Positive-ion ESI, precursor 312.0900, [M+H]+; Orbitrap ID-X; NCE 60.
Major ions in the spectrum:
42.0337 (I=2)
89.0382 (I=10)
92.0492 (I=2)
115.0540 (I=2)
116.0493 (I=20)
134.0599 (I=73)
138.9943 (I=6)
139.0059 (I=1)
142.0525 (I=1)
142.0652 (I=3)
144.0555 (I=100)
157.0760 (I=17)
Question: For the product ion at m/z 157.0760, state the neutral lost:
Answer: C7H6ClNO
Question: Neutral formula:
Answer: C17H14ClN3O
Question: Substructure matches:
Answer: amide, benzene ring, indole, aryl chloride
Question: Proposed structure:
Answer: c1c[nH]c2ccc(C(C)=NNC(=O)c3ccc(Cl)cc3)cc12
